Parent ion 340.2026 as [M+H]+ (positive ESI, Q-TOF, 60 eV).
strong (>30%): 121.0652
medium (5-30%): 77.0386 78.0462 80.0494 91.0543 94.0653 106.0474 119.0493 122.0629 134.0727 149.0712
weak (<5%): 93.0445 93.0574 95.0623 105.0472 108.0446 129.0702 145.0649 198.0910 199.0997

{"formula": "C20H25N3O2", "smiles": "COc1ccc(C2(CNC(=O)c3cn(C)nc3C3CC3)CCC2)cc1"}
